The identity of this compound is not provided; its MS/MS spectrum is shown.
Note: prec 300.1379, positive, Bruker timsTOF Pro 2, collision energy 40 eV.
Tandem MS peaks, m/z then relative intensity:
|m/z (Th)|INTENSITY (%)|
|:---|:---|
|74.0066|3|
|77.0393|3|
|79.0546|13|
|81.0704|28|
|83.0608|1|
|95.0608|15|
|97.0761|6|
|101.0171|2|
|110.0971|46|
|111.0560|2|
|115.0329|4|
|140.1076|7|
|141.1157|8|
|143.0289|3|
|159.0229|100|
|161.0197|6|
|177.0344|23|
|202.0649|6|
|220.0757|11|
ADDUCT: [M+H]+
FORMULA: C13H21N3O3S
NAME: 9-[(1,2-dimethyl-1H-imidazol-4-yl)sulfonyl]-6-oxa-9-azaspiro[4.5]decane
SMILES: Cc1nc(S(=O)(=O)N2CCOC3(CCCC3)C2)cn1C
